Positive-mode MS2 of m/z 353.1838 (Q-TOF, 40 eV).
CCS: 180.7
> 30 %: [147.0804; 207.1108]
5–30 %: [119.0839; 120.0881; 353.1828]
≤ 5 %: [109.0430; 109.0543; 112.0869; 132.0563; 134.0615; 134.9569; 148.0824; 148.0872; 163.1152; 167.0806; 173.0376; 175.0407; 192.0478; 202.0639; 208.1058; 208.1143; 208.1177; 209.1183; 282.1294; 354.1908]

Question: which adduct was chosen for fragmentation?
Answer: [M+Na]+
Question: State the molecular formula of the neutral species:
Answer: C19H26N2O3
Question: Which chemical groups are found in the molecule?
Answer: amide; benzene ring
Question: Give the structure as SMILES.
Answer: c12ccc(C)c(C)c1OCC2NC(=O)C1(NC(C)=O)CCCCC1
Question: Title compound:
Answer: N-(6,7-dimethyl-2,3-dihydro-1-benzofuran-3-yl)-1-acetamidocyclohexane-1-carboxamide
